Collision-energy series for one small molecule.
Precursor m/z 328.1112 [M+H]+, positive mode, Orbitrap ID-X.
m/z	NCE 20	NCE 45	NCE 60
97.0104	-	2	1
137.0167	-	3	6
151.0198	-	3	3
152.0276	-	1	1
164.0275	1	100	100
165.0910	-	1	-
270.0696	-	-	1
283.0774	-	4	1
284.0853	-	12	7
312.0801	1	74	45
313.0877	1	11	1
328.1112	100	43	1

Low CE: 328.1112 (C17H18N3O2S+) most intense. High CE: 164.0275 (C7H6N3S+) most intense.
Fragments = 313.0877 C16H15N3O2S+, 312.0801 C16H14N3O2S+, 284.0853 C15H14N3OS+, 164.0275 C7H6N3S+
Formula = C17H17N3O2S
Smiles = COc1cc2c(cc1OC)CN(c1nc3cnccc3s1)CC2
